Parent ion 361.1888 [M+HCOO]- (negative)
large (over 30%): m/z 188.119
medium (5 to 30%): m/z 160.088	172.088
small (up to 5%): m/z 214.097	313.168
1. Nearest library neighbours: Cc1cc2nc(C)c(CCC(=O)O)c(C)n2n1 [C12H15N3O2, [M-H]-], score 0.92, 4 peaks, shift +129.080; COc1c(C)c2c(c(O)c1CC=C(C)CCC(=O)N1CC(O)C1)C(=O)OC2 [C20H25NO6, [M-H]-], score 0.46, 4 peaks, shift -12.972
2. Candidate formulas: C17H24N4O2 (+2.1 ppm), C12H25ClN8 (+4.8 ppm), C10H21FN10O (+7.0 ppm); 18 CHNOPSFCl formulas within 10 ppm
3. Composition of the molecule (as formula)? C17H24N4O2
4. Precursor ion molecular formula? C18H25N4O4-
5. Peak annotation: 214.097 C12H12N3O-; 188.119 C11H14N3-; 172.088 C10H10N3-; 160.088 C9H10N3-
6. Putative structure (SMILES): C1CC1C(O)CNC(=O)CCc1c(C)nc2cc(C)nn2c1C
7. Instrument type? Bruker timsTOF Pro 2
8. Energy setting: 40 eV
9. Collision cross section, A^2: 193.8
